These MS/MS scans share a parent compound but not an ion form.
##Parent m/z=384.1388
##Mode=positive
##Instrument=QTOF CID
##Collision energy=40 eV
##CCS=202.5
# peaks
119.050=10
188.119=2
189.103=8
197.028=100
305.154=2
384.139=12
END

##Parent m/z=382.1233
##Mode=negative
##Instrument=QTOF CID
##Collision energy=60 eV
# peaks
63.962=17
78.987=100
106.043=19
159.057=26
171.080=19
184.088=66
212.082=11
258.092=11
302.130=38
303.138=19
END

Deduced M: 383.1315 from 384.1388 as [M+H]+, 383.1306 from 382.1233 as [M-H]-.
Formula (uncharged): C20H21N3O3S. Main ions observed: from the [M-H]- precursor, 303.138 C19H17N3O-; 302.130 C19H16N3O-; 184.088 C11H10N3-; 78.987 CH3O2S-; 63.962 O2S-. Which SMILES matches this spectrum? Cc1ccccc1-c1cc(NC(=O)c2ccc(C)c(S(C)(=O)=O)c2)n(C)n1.
